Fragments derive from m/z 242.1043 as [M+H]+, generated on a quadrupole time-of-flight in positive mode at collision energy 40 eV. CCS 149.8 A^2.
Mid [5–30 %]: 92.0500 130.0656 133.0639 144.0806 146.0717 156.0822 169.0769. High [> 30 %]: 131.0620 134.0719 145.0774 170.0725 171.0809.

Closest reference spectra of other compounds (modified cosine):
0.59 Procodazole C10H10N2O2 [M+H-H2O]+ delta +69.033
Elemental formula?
C12H11N5O
Identify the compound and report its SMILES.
CC12CCC(=O)N1c1ccccc1-c1nnnn12
